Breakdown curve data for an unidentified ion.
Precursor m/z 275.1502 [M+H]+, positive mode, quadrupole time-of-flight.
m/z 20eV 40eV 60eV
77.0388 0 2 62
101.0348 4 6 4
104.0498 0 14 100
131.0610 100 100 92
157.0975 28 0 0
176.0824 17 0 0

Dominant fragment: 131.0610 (C8H7N2+) at low energy, 104.0498 (C7H6N+) at high energy.
Fragment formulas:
176.0824 C9H10N3O+; 157.0975 C7H13N2O2+; 131.0610 C8H7N2+; 104.0498 C7H6N+; 77.0388 C6H5+
MolecularFormula:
C14H18N4O2
Predicted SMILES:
CC(C)CNC(=O)NC(=O)CNc1ccccc1C#N
